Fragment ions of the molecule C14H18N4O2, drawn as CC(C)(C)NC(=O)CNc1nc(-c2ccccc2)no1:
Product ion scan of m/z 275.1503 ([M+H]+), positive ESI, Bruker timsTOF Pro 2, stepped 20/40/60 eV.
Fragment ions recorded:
* 73.040 ... 2 [C2H5N2O+]
* 77.040 ... 44 [C6H5+]
* 101.035 ... 86
* 119.061 ... 100 [C7H7N2+]
* 131.061 ... 4
* 145.040 ... 91 [C8H5N2O+]
* 157.098 ... 6
* 174.067 ... 23 [C9H8N3O+]
* 202.062 ... 12 [C10H8N3O2+]
* 219.088 ... 36 [C10H11N4O2+]
* 275.151 ... 7 [C14H19N4O2+]
Collision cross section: 167.8
